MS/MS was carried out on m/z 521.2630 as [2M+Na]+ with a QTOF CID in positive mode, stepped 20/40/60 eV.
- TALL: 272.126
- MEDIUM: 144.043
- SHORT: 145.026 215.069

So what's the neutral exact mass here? 249.1365. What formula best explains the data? C14H19NO3. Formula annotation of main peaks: 272.126 C14H19NNaO3+; 144.043 C7H7NNaO+. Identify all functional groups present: carboxylic acid, amide, benzene ring. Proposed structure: c1ccccc1C(=O)NC(C)(C)C(C)(C)C(=O)O.
